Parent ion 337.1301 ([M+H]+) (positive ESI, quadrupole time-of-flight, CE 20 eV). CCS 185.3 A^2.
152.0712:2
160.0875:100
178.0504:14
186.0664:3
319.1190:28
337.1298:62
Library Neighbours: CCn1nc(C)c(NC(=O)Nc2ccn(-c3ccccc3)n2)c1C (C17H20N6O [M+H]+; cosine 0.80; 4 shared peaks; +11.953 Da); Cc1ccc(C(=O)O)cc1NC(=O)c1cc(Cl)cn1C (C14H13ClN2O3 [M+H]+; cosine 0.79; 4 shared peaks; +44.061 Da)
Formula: C18H16N4O3
Fragments: 319.1190 C18H15N4O2+, 186.0664 C10H8N3O+, 178.0504 C9H8NO3+, 160.0875 C9H10N3+
Smiles: CC(=O)Nc1ccc(O)c(C(=O)Nc2ccn(-c3ccccc3)n2)c1
Name: 5-acetamido-2-hydroxy-N-(1-phenyl-1H-pyrazol-3-yl)benzamide
